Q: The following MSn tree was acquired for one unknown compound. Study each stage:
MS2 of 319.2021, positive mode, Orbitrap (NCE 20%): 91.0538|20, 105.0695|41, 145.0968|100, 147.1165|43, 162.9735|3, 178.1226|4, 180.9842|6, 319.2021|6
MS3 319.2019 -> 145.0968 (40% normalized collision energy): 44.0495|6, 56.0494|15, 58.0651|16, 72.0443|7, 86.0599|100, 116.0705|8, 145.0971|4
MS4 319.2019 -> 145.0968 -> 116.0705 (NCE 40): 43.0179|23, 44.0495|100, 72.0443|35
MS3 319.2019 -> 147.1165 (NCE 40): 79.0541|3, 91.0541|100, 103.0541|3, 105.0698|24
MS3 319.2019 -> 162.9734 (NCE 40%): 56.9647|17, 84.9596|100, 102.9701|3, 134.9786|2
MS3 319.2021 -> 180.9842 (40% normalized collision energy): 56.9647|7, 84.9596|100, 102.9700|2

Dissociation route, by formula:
C18H27N2O3+ -(C12H14O)-> C6H13N2O2+ -(CH3N)-> C5H10NO2+
C18H27N2O3+ -(C7H12N2O3)-> C11H15+
adduct: [M+H]+
formula: C18H26N2O3
smiles: CNC(=O)C1CN(C(=O)C(Cc2ccccc2)C(C)C)CCO1
